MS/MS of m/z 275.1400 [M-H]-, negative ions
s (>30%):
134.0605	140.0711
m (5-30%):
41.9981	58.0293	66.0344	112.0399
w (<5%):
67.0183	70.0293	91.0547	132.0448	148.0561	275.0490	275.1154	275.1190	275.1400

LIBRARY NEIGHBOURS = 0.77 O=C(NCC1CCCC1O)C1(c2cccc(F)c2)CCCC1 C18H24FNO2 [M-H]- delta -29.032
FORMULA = C15H20N2O3
PRECURSOR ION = C15H19N2O3-
RDBE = 7
GROUPS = alcohol, urea, benzene ring
SMILES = O=C(NCCC1(O)CCC1)Nc1cccc2c1CCO2
INSTRUMENT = Orbitrap ID-X
COLLISION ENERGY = NCE 15/20/60 merged
